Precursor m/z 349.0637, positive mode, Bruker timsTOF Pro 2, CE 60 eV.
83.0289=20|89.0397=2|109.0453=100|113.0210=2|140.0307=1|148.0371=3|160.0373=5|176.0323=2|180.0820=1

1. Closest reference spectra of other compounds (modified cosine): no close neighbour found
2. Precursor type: [M+H]+
3. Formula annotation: C14H12F4N2O2S
4. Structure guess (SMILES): NS(=O)(=O)c1ccc(NCc2ccccc2F)cc1C(F)(F)F
